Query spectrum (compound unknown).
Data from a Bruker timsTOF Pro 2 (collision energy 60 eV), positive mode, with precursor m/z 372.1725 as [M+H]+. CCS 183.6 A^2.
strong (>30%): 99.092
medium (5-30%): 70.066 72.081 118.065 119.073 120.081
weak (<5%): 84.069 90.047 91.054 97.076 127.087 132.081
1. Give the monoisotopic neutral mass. 371.1645
2. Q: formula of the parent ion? C20H23FN3O3+
3. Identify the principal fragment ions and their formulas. 127.087 C6H11N2O+; 120.081 C8H10N+; 119.073 C8H9N+; 118.065 C8H8N+; 99.092 C5H11N2+; 91.054 C7H7+; 72.081 C4H10N+; 70.066 C4H8N+
4. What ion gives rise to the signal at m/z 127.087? C6H11N2O+
5. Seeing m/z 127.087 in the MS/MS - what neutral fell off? C14H12FNO2
6. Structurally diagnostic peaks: 91.054 = benzyl/tropylium
7. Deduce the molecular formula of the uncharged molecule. C20H22FN3O3
8. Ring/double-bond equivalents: 11
9. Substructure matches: amide; lactam; tertiary amine; benzene ring; piperazine; aryl fluoride
10. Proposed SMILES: CN1CCN(CC(=O)Nc2cccc(COc3cccc(F)c3)c2)CC1=O
11. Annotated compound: N-{3-[(3-fluorophenoxy)methyl]phenyl}-2-(4-methyl-3-oxopiperazin-1-yl)acetamide
